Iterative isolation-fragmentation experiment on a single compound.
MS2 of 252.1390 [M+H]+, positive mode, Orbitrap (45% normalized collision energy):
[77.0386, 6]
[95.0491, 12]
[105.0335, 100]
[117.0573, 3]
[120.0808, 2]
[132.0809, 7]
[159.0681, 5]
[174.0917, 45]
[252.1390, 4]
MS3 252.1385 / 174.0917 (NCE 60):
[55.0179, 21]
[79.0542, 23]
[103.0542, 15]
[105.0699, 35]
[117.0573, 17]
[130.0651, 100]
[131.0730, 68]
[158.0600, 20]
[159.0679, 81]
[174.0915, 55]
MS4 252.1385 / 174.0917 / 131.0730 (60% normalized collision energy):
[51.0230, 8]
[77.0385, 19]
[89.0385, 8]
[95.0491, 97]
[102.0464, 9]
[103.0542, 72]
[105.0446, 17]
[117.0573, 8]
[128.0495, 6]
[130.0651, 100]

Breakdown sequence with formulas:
C17H18NO+, minus C6H6 gives C11H12NO+, minus C2H3O gives C9H9N+
FORMULA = C17H17NO
SMILES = Cc1ccc(C)c(NC=CC(=O)c2ccccc2)c1
